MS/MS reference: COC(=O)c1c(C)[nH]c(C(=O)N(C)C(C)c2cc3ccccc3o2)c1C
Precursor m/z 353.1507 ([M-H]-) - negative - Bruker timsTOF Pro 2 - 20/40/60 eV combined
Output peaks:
353.150;71%
309.161;6%
247.109;3%
209.093;4%
174.093;100%
172.077;6%
161.061;2%
156.082;2%
152.071;2%
147.081;3%
144.045;7%
133.066;12%
119.050;2%
118.029;2%
106.042;4%
93.034;2%
CCS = 193.8
